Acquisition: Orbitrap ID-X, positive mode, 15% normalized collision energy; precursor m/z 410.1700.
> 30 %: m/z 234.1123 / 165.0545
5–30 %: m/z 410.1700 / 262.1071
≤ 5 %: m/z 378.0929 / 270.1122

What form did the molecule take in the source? [M+H]+. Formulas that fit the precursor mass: C15H26ClF2N7S (+0.1 ppm), C17H23F4N3O4 (+0.6 ppm), C14H27N5O7S (-1.0 ppm), C15H28FN5O3S2 (+2.4 ppm), C22H23N3O5 (-2.6 ppm); 70 CHNOPSFCl formulas within 5 ppm. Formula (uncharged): C22H23N3O5. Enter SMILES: COc1ccc(-c2noc(C3CCCN3C(=O)c3c(OC)cccc3OC)n2)cc1. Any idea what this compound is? 5-[1-(2,6-DIMETHOXYBENZOYL)PYRROLIDIN-2-YL]-3-(4-METHOXYPHENYL)-1,2,4-OXADIAZOLE.
